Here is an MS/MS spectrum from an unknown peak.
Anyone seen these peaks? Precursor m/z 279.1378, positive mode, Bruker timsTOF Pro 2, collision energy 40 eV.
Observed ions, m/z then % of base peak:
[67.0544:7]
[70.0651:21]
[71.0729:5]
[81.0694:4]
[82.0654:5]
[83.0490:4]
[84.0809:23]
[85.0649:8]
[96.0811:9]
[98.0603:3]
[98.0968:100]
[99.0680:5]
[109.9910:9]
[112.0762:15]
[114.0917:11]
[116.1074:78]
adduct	[M+H]+
formula	C11H22N2O4S
groups	sulfonamide; morpholine
name	2,6-dimethyl-N-[(oxolan-2-yl)methyl]morpholine-4-sulfonamide
smiles	CC1CN(S(=O)(=O)NCC2CCCO2)CC(C)O1
